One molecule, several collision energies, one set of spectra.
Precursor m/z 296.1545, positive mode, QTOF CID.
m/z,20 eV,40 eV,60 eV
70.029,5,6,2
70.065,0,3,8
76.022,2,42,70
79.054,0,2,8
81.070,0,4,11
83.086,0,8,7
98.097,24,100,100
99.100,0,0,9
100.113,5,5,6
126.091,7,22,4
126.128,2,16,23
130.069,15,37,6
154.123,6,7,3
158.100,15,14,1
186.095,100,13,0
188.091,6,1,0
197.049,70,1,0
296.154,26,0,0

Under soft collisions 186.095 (C9H16NOS+) leads; under hard collisions 98.097 (C6H12N+) leads.
Which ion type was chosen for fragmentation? [M+H]+
Key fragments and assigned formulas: 197.049 C7H9N4OS+, 186.095 C9H16NOS+, 158.100 C8H16NS+, 130.069 C6H12NS+, 126.128 C8H16N+, 126.091 C7H12NO+, 98.097 C6H12N+, 81.070 C6H9+
Which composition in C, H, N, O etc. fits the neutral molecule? C13H21N5OS
Identify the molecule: 1-(azepan-1-yl)-2-{[1-(prop-2-en-1-yl)-1H-1,2,3,4-tetrazol-5-yl]sulfanyl}propan-1-one
Which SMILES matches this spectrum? C=CCn1nnnc1SC(C)C(=O)N1CCCCCC1
